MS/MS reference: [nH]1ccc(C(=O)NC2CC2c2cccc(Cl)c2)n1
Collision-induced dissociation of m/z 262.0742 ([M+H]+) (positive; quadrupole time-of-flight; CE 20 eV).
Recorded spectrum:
95.0247:999[C4H3N2O+] 112.0515:29[C4H6N3O+] 115.0547:23[C9H7+] 116.0626:22[C9H8+] 124.0512:49[C5H6N3O+] 151.0314:241[C9H8Cl+] 168.0577:492[C9H11ClN+] 244.0644:22[C13H11ClN3+] 262.0748:82[C13H13ClN3O+]
CCS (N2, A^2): 162.7
